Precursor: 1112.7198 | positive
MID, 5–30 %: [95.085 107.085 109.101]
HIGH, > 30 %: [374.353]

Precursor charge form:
[M+H-H2O]+
What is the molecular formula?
C58H103N3O18
Double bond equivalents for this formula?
9
Compound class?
Phenylpropanoids and polyketides > Macrolides and analogues
Pathway, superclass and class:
Polyketides / Macrolides / Macrolide lactones
Top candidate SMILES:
CN=C(N)NCCCCCC=C(C)CC(C)C1OC(=O)C(C)C(O)C=CC(C)C(O)CC(O)C(C)C(O)CCC(C)C(O)CC2(O)OC(CC(OC(=O)CC(=O)O)CC(O)CC(O)C(C)C(O)C(C)=CCCC1C)CC(O)C2O
Title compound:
Guanidylfungin A
Instrument:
Orbitrap ID-X
CE:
NCE 45%
